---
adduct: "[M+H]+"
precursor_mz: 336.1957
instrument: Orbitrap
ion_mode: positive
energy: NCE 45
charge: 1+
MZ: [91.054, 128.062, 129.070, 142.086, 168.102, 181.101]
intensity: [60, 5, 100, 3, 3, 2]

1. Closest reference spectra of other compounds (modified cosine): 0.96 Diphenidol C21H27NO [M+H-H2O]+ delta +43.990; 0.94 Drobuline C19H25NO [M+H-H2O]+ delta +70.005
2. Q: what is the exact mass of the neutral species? 335.1885
3. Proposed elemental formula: C22H25NO2
4. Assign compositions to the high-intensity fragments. 129.070 C10H9+, 128.062 C10H8+, 91.054 C7H7+
5. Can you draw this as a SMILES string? O=C(O)C1CCCN(CCC=C(c2ccccc2)c2ccccc2)C1
